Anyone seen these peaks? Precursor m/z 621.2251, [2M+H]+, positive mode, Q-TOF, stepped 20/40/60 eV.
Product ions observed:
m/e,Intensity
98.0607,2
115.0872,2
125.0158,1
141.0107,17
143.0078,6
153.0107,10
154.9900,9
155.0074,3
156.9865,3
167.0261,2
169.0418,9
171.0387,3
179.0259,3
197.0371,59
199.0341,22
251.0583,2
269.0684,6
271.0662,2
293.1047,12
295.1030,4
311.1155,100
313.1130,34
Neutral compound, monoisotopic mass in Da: 310.1084
Predicted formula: C15H19ClN2O3
Determine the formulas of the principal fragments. 311.1155 C15H20ClN2O3+, 293.1047 C15H18ClN2O2+, 197.0371 C10H10ClO2+, 153.0107 C8H6ClO+, 141.0107 C7H6ClO+
How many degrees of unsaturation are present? 7
Inferred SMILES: CCCOc1ccc(Cl)cc1C(=O)NCC1CCC(=O)N1
